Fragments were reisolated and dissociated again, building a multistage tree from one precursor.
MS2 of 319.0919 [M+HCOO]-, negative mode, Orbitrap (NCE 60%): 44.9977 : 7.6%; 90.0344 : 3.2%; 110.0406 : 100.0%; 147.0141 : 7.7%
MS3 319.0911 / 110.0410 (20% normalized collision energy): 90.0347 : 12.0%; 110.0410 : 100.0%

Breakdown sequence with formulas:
C16H16FN2O2S-, minus C10H11NO2S gives C6H5FN-
{"formula": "C15H15FN2S", "smiles": "CC(NC(=S)Nc1ccc(F)cc1)c1ccccc1"}
